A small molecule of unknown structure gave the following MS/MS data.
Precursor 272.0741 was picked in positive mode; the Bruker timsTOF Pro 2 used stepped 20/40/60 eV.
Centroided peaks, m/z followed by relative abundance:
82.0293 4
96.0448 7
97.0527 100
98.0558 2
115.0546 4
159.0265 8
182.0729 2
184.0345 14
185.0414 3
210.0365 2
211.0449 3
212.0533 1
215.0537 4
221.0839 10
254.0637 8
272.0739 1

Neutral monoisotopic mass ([M+H]+): 272.0741 - 1.0073 = 271.0668 Da
10 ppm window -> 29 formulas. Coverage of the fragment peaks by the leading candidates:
C6H15FN5O2PS 0.0 ppm, 99%
C15H13NO2S +0.5 ppm, 99%
C8H10FN7OS +6.1 ppm, 93%
C7H12ClF2N5O2 +7.6 ppm, 92%
C6H12F2N5O3P +8.3 ppm, 92%
Fragment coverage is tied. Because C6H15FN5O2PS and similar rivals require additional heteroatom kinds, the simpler C15H13NO2S is chosen (+0.5 ppm; RDBE 10).
Fragment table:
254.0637 C15H12NOS+, loss of water (H2O)
211.0449 C13H9NS+, loss of C2H5O2
159.0265 C10H7S+, loss of C5H7NO2
97.0527 C5H7NO+, loss of C10H7OS
96.0448 C5H6NO+, loss of C10H8OS
82.0293 C4H4NO+, loss of C11H10OS
The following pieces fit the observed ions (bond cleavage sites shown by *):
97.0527 *Cc1ncc(C)o1
96.0448 *Cc1ncc(C)o1
82.0293 *c1ncc(C)o1
Best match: 5-methyl-2-[(naphthalene-2-sulfinyl)methyl]-1,3-oxazole (C15H13NO2S), SMILES Cc1cnc(CS(=O)c2ccc3ccccc3c2)o1
